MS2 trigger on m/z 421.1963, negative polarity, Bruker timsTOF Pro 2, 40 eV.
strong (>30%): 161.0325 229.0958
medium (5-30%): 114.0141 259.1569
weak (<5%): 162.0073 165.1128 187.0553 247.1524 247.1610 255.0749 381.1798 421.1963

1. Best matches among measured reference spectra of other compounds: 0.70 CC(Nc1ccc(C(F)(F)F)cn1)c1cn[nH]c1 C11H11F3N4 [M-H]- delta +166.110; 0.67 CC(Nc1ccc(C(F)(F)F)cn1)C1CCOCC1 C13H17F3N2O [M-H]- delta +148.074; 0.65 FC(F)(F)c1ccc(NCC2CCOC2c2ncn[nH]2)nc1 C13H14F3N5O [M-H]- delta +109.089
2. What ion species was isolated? [M-H]-
3. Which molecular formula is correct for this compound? C20H25F3N6O
4. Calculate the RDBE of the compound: 10
5. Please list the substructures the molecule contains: amide; pyridine; piperidine; trifluoromethyl
6. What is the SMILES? O=C(NCc1nnc2n1CCCCC2)C1CCN(c2ccc(C(F)(F)F)cn2)CC1
